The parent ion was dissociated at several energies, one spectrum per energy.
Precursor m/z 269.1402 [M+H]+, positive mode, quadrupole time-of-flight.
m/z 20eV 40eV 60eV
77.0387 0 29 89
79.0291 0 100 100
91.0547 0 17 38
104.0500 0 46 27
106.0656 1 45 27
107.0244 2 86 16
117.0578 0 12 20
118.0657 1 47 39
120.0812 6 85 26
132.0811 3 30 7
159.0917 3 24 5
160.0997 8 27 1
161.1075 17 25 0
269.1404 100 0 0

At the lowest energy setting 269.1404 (C15H17N4O+) is the base peak; at the highest, 79.0291 (C4H3N2+) is.
Fragments	161.1075 C10H13N2+, 160.0997 C10H12N2+, 159.0917 C10H11N2+, 132.0811 C9H10N+, 120.0812 C8H10N+, 118.0657 C8H8N+, 117.0578 C8H7N+, 107.0244 C5H3N2O+
Formula	C15H16N4O
Smiles	Cc1nc(C#N)c(N2CCN(c3ccccc3)CC2)o1
